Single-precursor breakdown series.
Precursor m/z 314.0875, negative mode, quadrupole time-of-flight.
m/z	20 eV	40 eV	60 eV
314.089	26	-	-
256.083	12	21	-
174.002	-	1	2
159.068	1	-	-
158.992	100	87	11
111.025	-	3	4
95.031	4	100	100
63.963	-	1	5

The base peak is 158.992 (C6H4FO2S-) when the collision energy is low and 95.031 (C6H4F-) when it is high.
Adduct: [M-H]-
Formula: C14H18FNO4S
Smiles: O=C(O)CN(C1CCCCC1)S(=O)(=O)c1ccc(F)cc1
